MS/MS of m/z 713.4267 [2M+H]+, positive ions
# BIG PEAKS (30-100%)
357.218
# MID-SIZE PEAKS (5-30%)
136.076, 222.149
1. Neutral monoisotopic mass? 356.2100
2. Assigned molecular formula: C21H28N2O3
3. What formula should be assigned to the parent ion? C42H57N4O6+
4. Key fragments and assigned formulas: 357.218 C21H29N2O3+; 222.149 C13H20NO2+; 136.076 C8H10NO+
5. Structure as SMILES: COc1ccccc1N1CC(C(=O)N2CCCC3CCCCC32)CC1=O
6. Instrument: Bruker timsTOF Pro 2
7. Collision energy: 40 eV
8. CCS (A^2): 272.1
